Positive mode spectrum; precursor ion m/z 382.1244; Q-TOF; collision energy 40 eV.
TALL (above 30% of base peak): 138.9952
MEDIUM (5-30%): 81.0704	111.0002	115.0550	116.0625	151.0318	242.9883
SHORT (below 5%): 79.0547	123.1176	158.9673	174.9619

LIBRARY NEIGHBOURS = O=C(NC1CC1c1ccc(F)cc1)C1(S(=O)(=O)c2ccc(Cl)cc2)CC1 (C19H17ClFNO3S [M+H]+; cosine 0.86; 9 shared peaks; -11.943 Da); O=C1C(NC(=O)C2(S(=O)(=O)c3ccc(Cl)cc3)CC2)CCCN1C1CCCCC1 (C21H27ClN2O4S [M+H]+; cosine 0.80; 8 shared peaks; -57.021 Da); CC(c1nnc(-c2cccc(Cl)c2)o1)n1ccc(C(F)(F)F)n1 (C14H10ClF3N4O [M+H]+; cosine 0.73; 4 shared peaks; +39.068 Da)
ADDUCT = [M+H]+
CANDIDATE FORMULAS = C9H20Cl2F3N9 (+0.1 ppm), C19H24ClNO3S (+1.5 ppm), C17H23N3O3S2 (-2.5 ppm), C16H28ClNO3S2 (-7.3 ppm); 126 CHNOPSFCl formulas within 10 ppm
FORMULA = C19H24ClNO3S
RDBE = 8
SMILES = O=C(NC1CC1C1CCCCC1)C1(S(=O)(=O)c2ccc(Cl)cc2)CC1
NAME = 1-(4-chlorobenzenesulfonyl)-N-[(1R,2S)-2-cyclohexylcyclopropyl]cyclopropane-1-carboxamide
